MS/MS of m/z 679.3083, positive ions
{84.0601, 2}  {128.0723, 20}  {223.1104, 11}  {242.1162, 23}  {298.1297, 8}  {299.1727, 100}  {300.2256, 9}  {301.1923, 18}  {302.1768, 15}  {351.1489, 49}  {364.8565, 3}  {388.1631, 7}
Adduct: [2M+Na]+
Formula: C16H22F2N2O3
Precursor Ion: C32H44F4N4NaO6+
Fragments: 351.1489 C16H22F2N2NaO3+, 128.0723 C6H10NO2+
Rdbe: 6
Smiles: CCOC1CCN(C(=O)NCCOc2ccc(F)c(F)c2)CC1
Instrument: Bruker timsTOF Pro 2
Collision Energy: 60 eV
Ccs: 255.1
